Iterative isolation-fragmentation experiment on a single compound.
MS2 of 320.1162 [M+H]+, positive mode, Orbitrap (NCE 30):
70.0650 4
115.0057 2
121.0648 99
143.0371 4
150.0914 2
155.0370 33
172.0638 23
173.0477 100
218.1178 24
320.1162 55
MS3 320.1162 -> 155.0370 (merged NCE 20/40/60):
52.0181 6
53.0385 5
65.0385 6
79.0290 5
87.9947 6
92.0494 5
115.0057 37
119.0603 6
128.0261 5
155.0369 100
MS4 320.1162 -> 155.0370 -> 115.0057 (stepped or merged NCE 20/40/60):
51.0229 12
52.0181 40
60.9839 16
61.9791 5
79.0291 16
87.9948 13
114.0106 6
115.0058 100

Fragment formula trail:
C16H19ClN3O2+ -(C9H11NO2)-> C7H8ClN2+ -(C3H4)-> C4H4ClN2+
Molecular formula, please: C16H18ClN3O2
Structural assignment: COc1ccccc1CC(=O)N1CC(Cn2cc(Cl)cn2)C1
